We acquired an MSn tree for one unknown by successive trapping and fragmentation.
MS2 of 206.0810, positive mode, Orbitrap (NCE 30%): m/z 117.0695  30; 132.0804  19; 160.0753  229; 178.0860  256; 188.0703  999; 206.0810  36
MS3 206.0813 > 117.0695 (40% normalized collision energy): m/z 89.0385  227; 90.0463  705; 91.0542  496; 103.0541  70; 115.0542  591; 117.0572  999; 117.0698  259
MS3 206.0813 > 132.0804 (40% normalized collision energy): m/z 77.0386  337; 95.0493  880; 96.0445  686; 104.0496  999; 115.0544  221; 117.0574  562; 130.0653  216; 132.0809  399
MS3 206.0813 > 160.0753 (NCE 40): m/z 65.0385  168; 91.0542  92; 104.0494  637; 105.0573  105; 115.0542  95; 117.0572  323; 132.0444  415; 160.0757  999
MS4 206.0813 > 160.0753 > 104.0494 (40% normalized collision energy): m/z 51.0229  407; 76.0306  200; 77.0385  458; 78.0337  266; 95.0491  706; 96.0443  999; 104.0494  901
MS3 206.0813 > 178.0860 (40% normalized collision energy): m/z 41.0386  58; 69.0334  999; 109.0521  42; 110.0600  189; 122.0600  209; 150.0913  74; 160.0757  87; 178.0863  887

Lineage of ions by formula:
C11H12NO3+ -(C2H3NO3)-> C9H9+
C11H12NO3+ -(C2H2O3)-> C9H10N+
C11H12NO3+ -(CH2O2)-> C10H10NO+ -(C3H4O)-> C7H6N+
C11H12NO3+ -(CO)-> C10H12NO2+
Which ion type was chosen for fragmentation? [M+H]+
Which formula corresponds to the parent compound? C11H11NO3
Write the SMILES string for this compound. O=C(O)c1cccc(N2CCCC2=O)c1
